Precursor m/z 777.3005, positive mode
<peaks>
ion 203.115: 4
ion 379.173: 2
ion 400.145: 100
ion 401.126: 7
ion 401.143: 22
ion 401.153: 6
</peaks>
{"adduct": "[2M+Na]+", "formula": "C19H21F2N3O3", "smiles": "Fc1cc(F)cc(C(=O)NCC(=O)N(C)Cc2ncc(C)c(OC)c2C)c1", "instrument": "Bruker timsTOF Pro 2", "collision_energy": "stepped 20/40/60 eV", "ccs": "266.3"}
